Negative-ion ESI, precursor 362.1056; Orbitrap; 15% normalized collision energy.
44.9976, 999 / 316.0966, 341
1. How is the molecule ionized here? [M+Cl]-
2. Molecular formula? C13H21N5O3S
